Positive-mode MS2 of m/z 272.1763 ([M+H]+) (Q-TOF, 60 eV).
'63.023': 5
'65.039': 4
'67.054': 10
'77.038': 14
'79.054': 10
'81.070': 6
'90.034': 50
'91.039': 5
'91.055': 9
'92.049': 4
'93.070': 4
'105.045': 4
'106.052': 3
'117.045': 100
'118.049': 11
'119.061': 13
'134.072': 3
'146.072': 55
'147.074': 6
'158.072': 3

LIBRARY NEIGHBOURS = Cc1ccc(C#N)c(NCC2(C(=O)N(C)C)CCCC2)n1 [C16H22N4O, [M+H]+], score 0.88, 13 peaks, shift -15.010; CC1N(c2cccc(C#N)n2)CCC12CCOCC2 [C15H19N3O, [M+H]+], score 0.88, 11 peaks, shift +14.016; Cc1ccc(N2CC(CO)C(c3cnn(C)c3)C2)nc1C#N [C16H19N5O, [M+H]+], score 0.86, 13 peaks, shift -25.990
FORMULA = C16H21N3O
SMILES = Cc1nc(N2CCC3(O)CCCCC3C2)ccc1C#N
NAME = 6-(4a-hydroxy-decahydroisoquinolin-2-yl)-2-methylpyridine-3-carbonitrile
